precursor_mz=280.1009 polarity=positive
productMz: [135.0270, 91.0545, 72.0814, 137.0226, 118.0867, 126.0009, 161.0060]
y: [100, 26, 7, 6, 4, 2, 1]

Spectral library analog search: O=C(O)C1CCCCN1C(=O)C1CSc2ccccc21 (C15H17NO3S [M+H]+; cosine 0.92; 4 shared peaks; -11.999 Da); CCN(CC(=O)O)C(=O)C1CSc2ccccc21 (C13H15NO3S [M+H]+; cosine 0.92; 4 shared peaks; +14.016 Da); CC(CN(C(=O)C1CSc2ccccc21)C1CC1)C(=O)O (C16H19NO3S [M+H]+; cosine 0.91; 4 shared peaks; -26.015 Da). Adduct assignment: [M+H]+. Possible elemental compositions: C14H17NO3S (+2.5 ppm), C12H19F2NS2 (+3.3 ppm), C10H16F2N3O2P (-4.3 ppm); 24 CHNOPSFCl formulas within 10 ppm. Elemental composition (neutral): C14H17NO3S. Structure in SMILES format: C(CC)N(CC(=O)O)C(=O)C1CSc2ccccc21. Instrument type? Bruker timsTOF Pro 2. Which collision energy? 40 eV. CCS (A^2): 159.5.
